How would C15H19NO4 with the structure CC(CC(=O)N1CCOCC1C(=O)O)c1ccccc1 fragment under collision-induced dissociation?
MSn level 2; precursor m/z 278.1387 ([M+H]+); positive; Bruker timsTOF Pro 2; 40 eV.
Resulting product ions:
# INTENSE
105.0703 [C8H9+] 86.0602 [C4H8NO+]
# MODERATE
132.0658 [C5H10NO3+] 91.0546 [C7H7+]
# FAINT
103.0542 [C8H7+] 79.0547 [C6H7+] 77.0388 [C6H5+]
